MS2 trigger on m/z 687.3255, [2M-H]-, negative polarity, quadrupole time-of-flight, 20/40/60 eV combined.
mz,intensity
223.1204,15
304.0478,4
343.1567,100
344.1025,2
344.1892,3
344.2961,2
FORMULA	C15H22F2N4O3
RDBE	6
SMILES	CCOC(=O)c1nc(C2CCN(C(=O)CCC(C)(F)F)CC2)n[nH]1
